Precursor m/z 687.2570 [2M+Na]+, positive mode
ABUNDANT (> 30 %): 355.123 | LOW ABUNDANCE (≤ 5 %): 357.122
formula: C18H18F2N2O2
precursor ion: C36H36F4N4NaO4+
instrument: Bruker timsTOF Pro 2
collision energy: 40 eV
ccs: 252.9
